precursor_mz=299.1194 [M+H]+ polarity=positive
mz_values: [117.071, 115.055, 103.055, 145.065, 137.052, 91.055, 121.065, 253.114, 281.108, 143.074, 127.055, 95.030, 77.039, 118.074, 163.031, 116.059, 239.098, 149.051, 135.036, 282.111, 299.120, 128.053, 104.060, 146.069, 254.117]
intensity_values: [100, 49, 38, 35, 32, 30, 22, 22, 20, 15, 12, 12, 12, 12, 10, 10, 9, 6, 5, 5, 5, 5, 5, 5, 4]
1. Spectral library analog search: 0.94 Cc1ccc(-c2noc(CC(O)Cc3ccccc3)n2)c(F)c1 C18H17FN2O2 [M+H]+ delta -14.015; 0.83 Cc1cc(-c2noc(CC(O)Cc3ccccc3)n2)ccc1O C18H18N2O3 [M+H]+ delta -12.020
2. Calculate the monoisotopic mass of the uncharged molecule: 298.1118
3. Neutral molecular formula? C17H15FN2O2
4. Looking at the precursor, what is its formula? C17H16FN2O2+
5. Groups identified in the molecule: alcohol, benzene ring, aryl fluoride
6. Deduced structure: OC(Cc1ccccc1)Cc1nc(-c2ccc(F)cc2)no1
7. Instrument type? Bruker timsTOF Pro 2
8. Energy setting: stepped 20/40/60 eV
9. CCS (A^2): 163.0
